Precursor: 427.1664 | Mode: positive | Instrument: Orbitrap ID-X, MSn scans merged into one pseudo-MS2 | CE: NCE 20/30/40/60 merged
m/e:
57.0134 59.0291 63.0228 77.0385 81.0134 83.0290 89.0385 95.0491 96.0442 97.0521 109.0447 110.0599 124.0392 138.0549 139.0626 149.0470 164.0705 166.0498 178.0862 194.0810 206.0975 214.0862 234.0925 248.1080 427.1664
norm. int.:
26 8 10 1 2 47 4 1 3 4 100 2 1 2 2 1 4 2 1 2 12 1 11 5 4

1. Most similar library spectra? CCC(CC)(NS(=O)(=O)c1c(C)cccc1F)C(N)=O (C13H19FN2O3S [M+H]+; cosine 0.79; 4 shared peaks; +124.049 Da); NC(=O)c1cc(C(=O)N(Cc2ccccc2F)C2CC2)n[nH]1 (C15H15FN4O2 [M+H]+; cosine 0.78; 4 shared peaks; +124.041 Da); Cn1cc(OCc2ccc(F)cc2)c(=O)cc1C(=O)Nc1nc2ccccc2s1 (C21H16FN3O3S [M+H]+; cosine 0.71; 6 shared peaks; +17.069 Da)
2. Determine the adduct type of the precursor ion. [M+H]+
3. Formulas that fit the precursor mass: C23H23FN2O5 (+0.1 ppm), C13H28Cl2N10S (-1.2 ppm), C13H25Cl2FN10O (+4.1 ppm); 95 CHNOPSFCl formulas within 5 ppm
4. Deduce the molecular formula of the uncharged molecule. C23H23FN2O5
5. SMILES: COc1ccc(NC(=O)Cn2cc(OCc3ccccc3F)c(=O)cc2C)c(OC)c1
